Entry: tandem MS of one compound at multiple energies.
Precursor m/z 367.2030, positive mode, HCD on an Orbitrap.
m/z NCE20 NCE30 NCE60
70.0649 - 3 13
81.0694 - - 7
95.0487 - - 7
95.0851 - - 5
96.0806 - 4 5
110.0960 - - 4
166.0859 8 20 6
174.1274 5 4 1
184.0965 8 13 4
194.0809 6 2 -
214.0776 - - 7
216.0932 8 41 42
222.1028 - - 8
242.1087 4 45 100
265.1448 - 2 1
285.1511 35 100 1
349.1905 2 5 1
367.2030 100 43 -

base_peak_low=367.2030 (C20H24FN6+); base_peak_high=242.1087 (C14H13FN3+)
So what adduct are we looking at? [M+H]+. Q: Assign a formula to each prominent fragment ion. 285.1511 C16H18FN4+; 242.1087 C14H13FN3+; 216.0932 C12H11FN3+; 70.0649 C4H8N+. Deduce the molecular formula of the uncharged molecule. C20H23FN6. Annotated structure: Cc1cnn(CCN2CCN(c3ncnc(-c4ccccc4)c3F)CC2)c1.
